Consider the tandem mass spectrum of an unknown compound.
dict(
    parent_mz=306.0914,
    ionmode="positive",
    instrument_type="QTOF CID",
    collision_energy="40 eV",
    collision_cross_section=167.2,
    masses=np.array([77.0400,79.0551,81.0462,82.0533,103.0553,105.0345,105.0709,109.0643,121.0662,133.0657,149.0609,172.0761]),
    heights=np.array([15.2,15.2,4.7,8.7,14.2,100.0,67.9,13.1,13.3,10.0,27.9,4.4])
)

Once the [M+H]+ adduct is accounted for, M = 306.0914 - 1.0073 = 305.0841 Da.
Of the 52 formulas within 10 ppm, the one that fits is C14H15N3O3S (+2.3 ppm, RDBE 9).
Assign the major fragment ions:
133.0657 C9H9O+, loss of C5H7N3O2S
121.0662 C8H9O+, loss of C6H7N3O2S
105.0709 C8H9+, loss of C6H7N3O3S
105.0345 C7H5O+, loss of C7H11N3O2S
103.0553 C8H7+, loss of C6H9N3O3S
81.0462 C4H5N2+, loss of C10H11NO3S
79.0551 C6H7+, loss of C8H9N3O3S
77.0400 C6H5+, loss of C8H11N3O3S; phenyl
Structural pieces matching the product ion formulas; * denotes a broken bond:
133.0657 *c1cccc2c1OCCC2
81.0462 *c1cnc(*)cn1
Answer: C14H15N3O3S, Cc1cnc(NS(=O)(=O)c2cccc3c2OCCC3)cn1
